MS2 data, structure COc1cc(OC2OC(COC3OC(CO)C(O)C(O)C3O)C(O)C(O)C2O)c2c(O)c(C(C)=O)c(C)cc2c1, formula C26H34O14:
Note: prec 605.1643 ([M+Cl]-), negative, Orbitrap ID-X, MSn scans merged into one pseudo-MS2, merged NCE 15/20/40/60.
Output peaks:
245.0814:100 "C14H13O4-",
230.0579:76 "C13H10O4-",
215.0349:33,
159.0451:27,
131.0502:8,
187.0398:8
